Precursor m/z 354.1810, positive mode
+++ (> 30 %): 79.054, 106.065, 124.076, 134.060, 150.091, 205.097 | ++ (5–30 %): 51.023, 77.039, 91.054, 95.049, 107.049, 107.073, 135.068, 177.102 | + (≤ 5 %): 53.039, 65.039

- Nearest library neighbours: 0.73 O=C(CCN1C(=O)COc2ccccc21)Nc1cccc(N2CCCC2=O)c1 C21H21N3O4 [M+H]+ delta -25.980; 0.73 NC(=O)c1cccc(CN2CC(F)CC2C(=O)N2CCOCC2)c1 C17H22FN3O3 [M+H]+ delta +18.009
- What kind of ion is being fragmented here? [M+H]+
- Chemical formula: C20H23N3O3
- What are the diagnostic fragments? 77.039 = phenyl
- Translate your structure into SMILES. COc1ccc(C)cc1N1CC(C(=O)NCc2cccc(C)n2)CC1=O
- Instrument: Orbitrap ID-X, MSn scans merged into one pseudo-MS2
- CE: stepped or merged NCE 20/30/40/60
